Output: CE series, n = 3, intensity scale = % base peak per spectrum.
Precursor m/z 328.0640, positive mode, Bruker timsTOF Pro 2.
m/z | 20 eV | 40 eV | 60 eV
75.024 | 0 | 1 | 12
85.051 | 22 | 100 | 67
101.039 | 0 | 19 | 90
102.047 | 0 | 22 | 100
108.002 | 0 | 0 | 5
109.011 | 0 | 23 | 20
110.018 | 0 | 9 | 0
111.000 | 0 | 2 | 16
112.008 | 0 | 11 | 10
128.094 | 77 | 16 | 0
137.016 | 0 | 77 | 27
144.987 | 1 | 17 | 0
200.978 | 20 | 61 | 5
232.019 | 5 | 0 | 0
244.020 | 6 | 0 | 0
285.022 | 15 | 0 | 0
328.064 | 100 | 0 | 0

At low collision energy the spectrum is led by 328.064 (C12H15ClN5O2S+); at high energy, 102.047 (C8H6+) takes over.
1. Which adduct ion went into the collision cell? [M+H]+
2. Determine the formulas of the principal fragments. 200.978 C8H6ClO2S+, 144.987 C6H6ClS+, 137.016 C8H6Cl+, 128.094 C4H10N5+, 112.008 C6H5Cl+, 109.011 C6H5S+, 102.047 C8H6+, 101.039 C8H5+
3. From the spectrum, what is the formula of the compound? C12H14ClN5O2S
4. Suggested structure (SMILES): CN(Cc1nnn(C)n1)C1CS(=O)(=O)c2ccc(Cl)cc21
